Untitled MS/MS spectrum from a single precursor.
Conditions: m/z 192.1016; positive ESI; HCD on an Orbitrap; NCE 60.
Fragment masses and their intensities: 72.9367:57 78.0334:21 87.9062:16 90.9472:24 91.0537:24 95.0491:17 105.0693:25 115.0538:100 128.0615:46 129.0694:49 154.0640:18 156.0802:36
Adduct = [M+H]+
Neutral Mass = 191.0946
Precursor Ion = C11H14NO2+
Fragments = 129.0694 C10H9+; 128.0615 C10H8+; 115.0538 C9H7+
Diagnostic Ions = 91.0537 = benzyl/tropylium
Formula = C11H13NO2
Rdbe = 6
Class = Carboxylic acids and derivatives
Groups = carboxylic acid, secondary amine, benzene ring
Smiles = CNC1(C(=O)O)CCc2ccccc21
Name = 1-(methylamino)-2,3-dihydro-1H-indene-1-carboxylic acid
